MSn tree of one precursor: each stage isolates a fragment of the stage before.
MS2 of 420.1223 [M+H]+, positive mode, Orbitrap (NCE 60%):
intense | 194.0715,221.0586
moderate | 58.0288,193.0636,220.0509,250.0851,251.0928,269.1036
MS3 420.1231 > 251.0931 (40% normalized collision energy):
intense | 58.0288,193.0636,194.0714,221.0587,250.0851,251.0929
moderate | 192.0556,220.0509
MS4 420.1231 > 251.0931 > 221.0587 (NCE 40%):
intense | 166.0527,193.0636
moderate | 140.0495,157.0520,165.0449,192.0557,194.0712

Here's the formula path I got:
C22H19ClN5O2+ -(C8H8ClNO)-> C14H11N4O+ -(CH4N)-> C13H7N3O+
1. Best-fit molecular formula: C22H18ClN5O2
2. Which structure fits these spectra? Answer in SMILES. CNC(=O)c1ccc(-c2cnc3cnc(C(=O)N(C)c4ccc(Cl)cc4)cn23)cc1
